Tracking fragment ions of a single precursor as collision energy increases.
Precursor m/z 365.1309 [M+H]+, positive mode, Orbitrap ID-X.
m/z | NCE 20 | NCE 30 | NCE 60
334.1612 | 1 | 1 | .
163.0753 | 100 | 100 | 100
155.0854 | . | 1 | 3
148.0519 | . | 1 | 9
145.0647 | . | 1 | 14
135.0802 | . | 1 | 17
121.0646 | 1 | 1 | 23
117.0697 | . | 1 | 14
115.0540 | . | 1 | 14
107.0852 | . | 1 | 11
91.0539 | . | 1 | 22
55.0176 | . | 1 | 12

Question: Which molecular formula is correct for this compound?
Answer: C18H18F2N2O4
Question: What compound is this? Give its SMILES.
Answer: CCc1c(C(=O)NNC(=O)C(O)c2cc(F)cc(F)c2)ccc(O)c1C
